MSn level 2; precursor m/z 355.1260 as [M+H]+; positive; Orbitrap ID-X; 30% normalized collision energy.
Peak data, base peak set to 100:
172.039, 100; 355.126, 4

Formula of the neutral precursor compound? C17H17F3N2O3
Key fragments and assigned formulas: 172.039 C10H6NO2+
Candidate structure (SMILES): O=C(c1ccc(-c2cnco2)cc1)N1CCCC(O)(C(F)(F)F)CC1
